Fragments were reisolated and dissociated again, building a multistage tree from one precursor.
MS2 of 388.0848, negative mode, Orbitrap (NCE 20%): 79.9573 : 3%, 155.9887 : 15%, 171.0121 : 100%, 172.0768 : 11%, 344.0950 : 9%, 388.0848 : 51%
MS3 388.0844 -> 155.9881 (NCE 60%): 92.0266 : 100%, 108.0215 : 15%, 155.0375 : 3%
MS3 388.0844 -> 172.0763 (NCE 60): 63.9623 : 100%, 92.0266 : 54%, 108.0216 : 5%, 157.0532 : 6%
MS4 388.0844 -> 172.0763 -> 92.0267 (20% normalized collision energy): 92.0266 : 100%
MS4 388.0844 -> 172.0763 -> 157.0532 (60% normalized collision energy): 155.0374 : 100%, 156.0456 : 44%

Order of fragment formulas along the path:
C19H18NO6S- -(C13H14NO3)-> C6H4O3S-
C19H18NO6S- -(C8H8O5S)-> C11H10NO- -(C5H6N)-> C6H4O-
C19H18NO6S- -(C8H8O5S)-> C11H10NO- -(CH3)-> C10H7NO-
- Which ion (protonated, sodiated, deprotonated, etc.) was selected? [M-H]-
- Chemical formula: C19H19NO6S
- Can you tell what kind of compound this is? Indolyl carboxylic acids and derivatives
- Assigned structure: COc1ccc(S(=O)(=O)n2cc(CCC(=O)O)c3cc(OC)ccc32)cc1
- Name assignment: Indeglitazar
